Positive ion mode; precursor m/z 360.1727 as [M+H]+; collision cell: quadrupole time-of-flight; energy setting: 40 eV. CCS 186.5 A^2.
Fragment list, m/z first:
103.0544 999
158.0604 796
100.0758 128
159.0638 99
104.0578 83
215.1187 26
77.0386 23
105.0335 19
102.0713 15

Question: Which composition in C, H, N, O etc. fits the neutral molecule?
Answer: C19H22FN3O3
Question: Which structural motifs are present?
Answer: amide; tertiary amine; benzene ring; morpholine; pyrrolidine
Question: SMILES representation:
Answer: O=C(C1CC(F)CN1Cc1ncc(-c2ccccc2)o1)N1CCOCC1
